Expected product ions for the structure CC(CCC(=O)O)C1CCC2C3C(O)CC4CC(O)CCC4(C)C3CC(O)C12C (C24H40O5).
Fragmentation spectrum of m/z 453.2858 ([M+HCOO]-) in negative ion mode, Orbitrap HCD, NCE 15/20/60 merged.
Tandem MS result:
mass/charge | intensity | Annotation
---: | ---: | ---:
69.0342 | 4 | C4H5O-
95.0499 | 4 | C6H7O-
251.2007 | 3 | C16H27O2-
289.2162 | 9 | C19H29O2-
325.2522 | 4 | C23H33O-
341.2471 | 2 | C23H33O2-
343.2628 | 14 | C23H35O2-
345.2785 | 3 | C23H37O2-
363.2889 | 3 | C23H39O3-
407.2786 | 100 | C24H39O5-
